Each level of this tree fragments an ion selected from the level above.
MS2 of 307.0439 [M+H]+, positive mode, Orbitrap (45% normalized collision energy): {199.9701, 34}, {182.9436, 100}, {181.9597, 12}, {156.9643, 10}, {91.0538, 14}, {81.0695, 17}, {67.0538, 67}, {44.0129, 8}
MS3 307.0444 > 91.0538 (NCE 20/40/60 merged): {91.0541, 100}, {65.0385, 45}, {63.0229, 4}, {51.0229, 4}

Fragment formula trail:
C14H16BrN2O+ -(C7H9BrN2O)-> C7H7+
FORMULA: C14H15BrN2O
SMILES: c1cccc(Br)c1C(=O)NN=C1CC2CCC1C2
